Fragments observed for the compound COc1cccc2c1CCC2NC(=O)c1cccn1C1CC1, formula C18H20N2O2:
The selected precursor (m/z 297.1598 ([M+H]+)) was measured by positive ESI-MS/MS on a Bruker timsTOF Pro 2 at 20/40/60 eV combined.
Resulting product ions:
strong [>30%]: m/z 147.0810 151.0871 91.0547
medium [5-30%]: m/z 108.0814 115.0547 132.0573 117.0703 94.0294 134.0608 107.0497 131.0497 80.0503
